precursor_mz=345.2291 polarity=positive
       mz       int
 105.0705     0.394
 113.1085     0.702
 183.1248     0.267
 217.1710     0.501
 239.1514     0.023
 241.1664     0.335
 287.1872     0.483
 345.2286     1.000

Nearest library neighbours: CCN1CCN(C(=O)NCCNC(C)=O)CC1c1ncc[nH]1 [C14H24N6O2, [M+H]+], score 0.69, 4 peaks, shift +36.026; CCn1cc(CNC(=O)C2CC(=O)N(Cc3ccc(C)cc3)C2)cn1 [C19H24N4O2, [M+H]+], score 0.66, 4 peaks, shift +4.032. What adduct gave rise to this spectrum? [M+H]+. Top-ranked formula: C19H28N4O2. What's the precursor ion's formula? C19H29N4O2+. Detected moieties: methoxy, tertiary amine, benzene ring. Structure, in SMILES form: COC(C)c1noc(CN2CCCN(C(C)c3ccccc3)CC2)n1. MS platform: Bruker timsTOF Pro 2. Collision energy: 20 eV. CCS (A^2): 178.6.
